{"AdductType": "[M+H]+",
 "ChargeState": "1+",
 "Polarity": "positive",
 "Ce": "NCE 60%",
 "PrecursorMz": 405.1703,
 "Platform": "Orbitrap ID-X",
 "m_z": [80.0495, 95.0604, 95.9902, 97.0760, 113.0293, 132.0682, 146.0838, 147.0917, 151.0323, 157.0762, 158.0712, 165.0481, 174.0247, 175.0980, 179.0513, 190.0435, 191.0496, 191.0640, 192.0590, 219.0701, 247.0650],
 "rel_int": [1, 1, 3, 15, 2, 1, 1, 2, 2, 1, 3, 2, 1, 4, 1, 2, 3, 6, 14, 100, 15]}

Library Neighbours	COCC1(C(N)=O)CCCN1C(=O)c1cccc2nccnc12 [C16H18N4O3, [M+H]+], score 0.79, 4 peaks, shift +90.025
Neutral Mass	404.1631
Formula	C18H24N6O3S
Groups	amide, carbamate, thioether, piperazine, pyrazole
Smiles	CCOC(=O)N1CCN(C(=O)CSc2ccc(-n3nc(C)cc3C)nn2)CC1
